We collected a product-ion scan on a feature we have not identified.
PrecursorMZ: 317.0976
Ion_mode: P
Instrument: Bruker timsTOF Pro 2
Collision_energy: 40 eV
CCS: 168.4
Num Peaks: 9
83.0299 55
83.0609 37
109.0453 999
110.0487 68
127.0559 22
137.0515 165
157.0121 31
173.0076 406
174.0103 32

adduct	[M+H]+
formula	C13H17FN2O4S
smiles	COCC(=O)NC1CN(S(=O)(=O)c2ccc(F)c(C)c2)C1
